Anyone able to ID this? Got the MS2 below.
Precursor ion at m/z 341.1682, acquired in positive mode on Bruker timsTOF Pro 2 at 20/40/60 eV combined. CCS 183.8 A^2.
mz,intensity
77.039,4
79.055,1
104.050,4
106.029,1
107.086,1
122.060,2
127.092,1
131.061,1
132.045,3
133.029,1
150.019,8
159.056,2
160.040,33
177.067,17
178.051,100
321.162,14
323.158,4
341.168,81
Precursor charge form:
[M+H]+
Monoisotopic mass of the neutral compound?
340.1598
Best-matching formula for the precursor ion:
C17H23F2N2O3+
List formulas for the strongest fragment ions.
323.158 C17H21F2N2O2+; 321.162 C17H22FN2O3+; 178.051 C9H8NO3+; 150.019 C7H4NO3+; 132.045 C8H6NO+; 77.039 C6H5+
Peak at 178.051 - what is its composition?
C9H8NO3+
Which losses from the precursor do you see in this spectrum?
H2O (water) to 323.158; FH (hydrogen fluoride) to 321.162
Which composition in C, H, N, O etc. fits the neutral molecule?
C17H22F2N2O3
Rings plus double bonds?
7
Detected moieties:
amide; lactam; furan
Assigned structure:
O=C(NCCC1CCC(F)(F)CC1)c1coc2c1C(=O)NCCC2
What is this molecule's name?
N-[2-(4,4-difluorocyclohexyl)ethyl]-4-oxo-4H,5H,6H,7H,8H-furo[3,2-c]azepine-3-carboxamide
